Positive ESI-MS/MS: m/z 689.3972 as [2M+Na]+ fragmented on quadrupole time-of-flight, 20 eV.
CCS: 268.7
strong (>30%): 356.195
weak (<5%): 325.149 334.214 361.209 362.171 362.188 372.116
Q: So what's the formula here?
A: C18H27N3O3
Q: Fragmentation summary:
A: 356.195 C18H27N3NaO3+
